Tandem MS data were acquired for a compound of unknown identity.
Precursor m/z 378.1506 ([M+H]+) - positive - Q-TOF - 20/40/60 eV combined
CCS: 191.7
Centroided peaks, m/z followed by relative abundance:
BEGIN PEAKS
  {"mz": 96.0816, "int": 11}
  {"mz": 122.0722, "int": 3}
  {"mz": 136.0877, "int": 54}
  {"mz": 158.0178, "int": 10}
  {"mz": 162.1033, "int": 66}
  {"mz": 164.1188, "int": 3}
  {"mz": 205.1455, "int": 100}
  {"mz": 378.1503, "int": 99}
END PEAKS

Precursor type [M+H]+; M(neutral) = 378.1506 - 1.0073 = 377.1433 Da.
The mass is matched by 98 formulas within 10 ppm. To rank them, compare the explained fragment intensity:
C14H23N3O9 -0.3 ppm, 100%
C20H21F2NO4 -1.4 ppm, 100%
C19H19N7S +2.8 ppm, 100%
C15H19N7O5 -3.8 ppm, 100%
C18H21ClFN5O +3.9 ppm, 100%
Fragment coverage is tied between C18H21ClFN5O and C14H23N3O9; the assignment is C18H21ClFN5O (+3.9 ppm, RDBE 10).
Reading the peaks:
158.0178 C7H6ClFN+, loss of C11H16N4O
96.0816 C6H10N+, loss of C12H12ClFN4O
Solution: N-(5-chloro-2-fluorophenyl)-2-[3-(4-cyclopropyl-4H-1,2,4-triazol-3-yl)piperidin-1-yl]acetamide (C18H21ClFN5O), SMILES O=C(CN1CCCC(c2nncn2C2CC2)C1)Nc1cc(Cl)ccc1F.
